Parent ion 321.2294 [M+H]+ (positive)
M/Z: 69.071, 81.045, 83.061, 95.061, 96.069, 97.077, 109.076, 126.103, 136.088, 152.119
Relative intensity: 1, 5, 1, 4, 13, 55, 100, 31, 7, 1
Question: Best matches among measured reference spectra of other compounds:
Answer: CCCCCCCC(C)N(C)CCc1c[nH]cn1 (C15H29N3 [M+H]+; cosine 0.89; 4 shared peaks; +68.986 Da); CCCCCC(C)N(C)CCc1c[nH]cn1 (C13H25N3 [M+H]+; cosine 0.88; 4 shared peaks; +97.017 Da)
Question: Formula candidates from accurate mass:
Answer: C15H33N2O3P (-2.4 ppm), C17H28N4O2 (+2.8 ppm), C10H25FN10O (+7.6 ppm), C12H26F2N8 (-8.5 ppm); 12 CHNOPSFCl formulas within 10 ppm
Question: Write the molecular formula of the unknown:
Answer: C17H28N4O2
Question: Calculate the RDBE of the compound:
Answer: 6
Question: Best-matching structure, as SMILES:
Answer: CC(NC(=O)CC1CCCCC1)C(=O)NCCc1nccn1C
Question: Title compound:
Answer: 2-(2-cyclohexylacetamido)-N-[2-(1-methyl-1H-imidazol-2-yl)ethyl]propanamide
Question: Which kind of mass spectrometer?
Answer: Bruker timsTOF Pro 2
Question: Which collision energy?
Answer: 60 eV
Question: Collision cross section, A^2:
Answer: 180.0
